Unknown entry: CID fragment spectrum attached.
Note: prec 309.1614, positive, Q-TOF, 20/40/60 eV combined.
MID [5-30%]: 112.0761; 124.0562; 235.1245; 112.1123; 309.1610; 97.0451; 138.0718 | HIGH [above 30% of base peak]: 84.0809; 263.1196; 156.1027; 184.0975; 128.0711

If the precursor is [M+H]+, then M = 309.1614 - 1.0073 = 308.1541 Da.
For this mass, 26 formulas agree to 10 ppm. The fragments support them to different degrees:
C16H21FN2O3 +1.6 ppm, 100%
C13H22F2N2O4 -2.1 ppm, 91%
C10H22FN6O2P +5.0 ppm, 100%
C11H24N4O4S +7.5 ppm, 99%
Equal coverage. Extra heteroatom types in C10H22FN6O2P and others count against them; C16H21FN2O3 stands (+1.6 ppm, RDBE 7).
Fragment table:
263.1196 C14H16FN2O2+, loss of ethanol (C2H6O)
235.1245 C13H16FN2O+, loss of C3H6O2
184.0975 C9H14NO3+, loss of C7H8FN
156.1027 C8H14NO2+, loss of C8H8FNO
128.0711 C6H10NO2+, loss of C10H12FNO
124.0562 C7H7FN+, loss of C9H15NO3
112.1123 C7H14N+, loss of C9H8FNO3
112.0761 C6H10NO+, loss of C10H12FNO2
84.0809 C5H10N+, loss of C11H12FNO3; tetrahydropyridinium (piperidine type)
For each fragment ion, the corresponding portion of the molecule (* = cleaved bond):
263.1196 *C(=O)N1CCCC(C(=O)Nc2ccc(C)cc2F)C1
235.1245 *N1CCCC(C(=O)Nc2ccc(C)cc2F)C1
184.0975 *C(=O)C1CCCN(C(=O)OCC)C1
156.1027 *C1CCCN(C(=O)OCC)C1
Conclusion: ethyl 3-[(2-fluoro-4-methylphenyl)carbamoyl]piperidine-1-carboxylate, C16H21FN2O3, CCOC(=O)N1CCCC(C(=O)Nc2ccc(C)cc2F)C1.
